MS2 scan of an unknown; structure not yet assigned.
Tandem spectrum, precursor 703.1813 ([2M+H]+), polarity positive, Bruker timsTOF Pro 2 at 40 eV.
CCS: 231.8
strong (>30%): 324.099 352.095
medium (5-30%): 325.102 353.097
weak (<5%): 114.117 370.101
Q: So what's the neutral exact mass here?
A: 351.0864
Q: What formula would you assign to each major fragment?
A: 324.099 C12H17F3N3O2S+
Q: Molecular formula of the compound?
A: C13H16F3N3O3S
Q: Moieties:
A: lactam, sulfonamide, pyridine, piperazine, trifluoromethyl
Q: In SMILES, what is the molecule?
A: O=S(=O)(c1ccc(C(F)(F)F)nc1)N1CCNC(=O)C1CCC
Q: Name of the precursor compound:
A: 3-propyl-4-{[6-(trifluoromethyl)pyridin-3-yl]sulfonyl}piperazin-2-one
